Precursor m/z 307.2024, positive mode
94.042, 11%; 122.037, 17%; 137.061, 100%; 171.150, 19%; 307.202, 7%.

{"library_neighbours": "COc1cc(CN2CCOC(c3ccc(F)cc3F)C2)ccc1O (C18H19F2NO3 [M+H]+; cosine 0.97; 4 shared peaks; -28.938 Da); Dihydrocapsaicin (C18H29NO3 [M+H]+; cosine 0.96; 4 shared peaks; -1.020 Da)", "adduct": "[M+H]+", "formula": "C17H26N2O3", "fragments": "171.150 C9H19N2O+, 137.061 C8H9O2+, 122.037 C7H6O2+, 94.042 C6H6O+", "groups": "phenol, methoxy, tertiary amine, benzene ring, piperazine", "smiles": "COc1cc(CN2CCN(C3CCOCC3)CC2)ccc1O", "instrument": "Bruker timsTOF Pro 2", "collision_energy": "stepped 20/40/60 eV", "ccs": "181.2"}
